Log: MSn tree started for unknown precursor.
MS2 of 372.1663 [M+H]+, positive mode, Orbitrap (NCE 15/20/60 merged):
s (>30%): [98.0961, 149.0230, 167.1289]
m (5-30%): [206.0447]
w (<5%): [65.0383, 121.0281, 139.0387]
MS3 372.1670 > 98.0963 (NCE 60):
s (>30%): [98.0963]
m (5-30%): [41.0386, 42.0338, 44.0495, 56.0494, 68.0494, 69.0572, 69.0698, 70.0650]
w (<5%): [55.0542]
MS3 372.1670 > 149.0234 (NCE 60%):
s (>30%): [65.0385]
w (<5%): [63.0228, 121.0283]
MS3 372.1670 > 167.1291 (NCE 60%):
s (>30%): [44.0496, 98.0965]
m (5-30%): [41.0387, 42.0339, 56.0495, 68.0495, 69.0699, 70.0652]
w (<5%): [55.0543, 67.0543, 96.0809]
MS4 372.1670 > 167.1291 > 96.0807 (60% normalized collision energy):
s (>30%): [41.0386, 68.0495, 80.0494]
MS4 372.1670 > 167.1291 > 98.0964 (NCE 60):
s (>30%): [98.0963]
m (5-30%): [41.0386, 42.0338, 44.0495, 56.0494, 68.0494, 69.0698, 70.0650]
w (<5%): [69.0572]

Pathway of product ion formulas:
C18H22N5O4+ -(C12H10N4O4)-> C6H12N+
C18H22N5O4+ -(C10H17N5O)-> C8H5O3+
C18H22N5O4+ -(C10H7NO4)-> C8H15N4+ -(C2H5N3)-> C6H10N+
C18H22N5O4+ -(C10H7NO4)-> C8H15N4+ -(C2H3N3)-> C6H12N+
FORMULA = C18H21N5O4
SMILES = O=C(NCC(=O)N1CCC(Cn2ccnn2)CC1)c1ccc2c(c1)OCO2
